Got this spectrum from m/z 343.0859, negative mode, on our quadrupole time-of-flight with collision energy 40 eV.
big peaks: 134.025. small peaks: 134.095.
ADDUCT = [M-H]-
FORMULA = C18H17ClN2O3
PRECURSOR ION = C18H16ClN2O3-
FRAGMENTS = 134.025 C7H4NO2-
SMILES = O=C1CCC(C(=O)Nc2ccccc2OCc2cccc(Cl)c2)N1
NAME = N-{2-[(3-chlorophenyl)methoxy]phenyl}-5-oxopyrrolidine-2-carboxamide
